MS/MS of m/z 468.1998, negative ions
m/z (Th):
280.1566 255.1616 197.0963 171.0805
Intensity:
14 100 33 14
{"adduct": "[M+Cl]-", "candidate_formulas": "C25H31N5S (+0.9 ppm), C22H38ClFNO2P (-2.0 ppm), C14H31ClF3N9O (+2.7 ppm), C16H31N7O7 (+4.4 ppm); 47 CHNOPSFCl formulas within 5 ppm", "formula": "C25H31N5S", "smiles": "Cc1cccc(CCNC(=S)Nc2ccc3nc(N4CCN(C)CC4)cc(C)c3c2)c1", "name": "3-[4-METHYL-2-(4-METHYLPIPERAZIN-1-YL)QUINOLIN-6-YL]-1-[2-(3-METHYLPHENYL)ETHYL]THIOUREA", "instrument": "Orbitrap ID-X", "collision_energy": "NCE 60"}
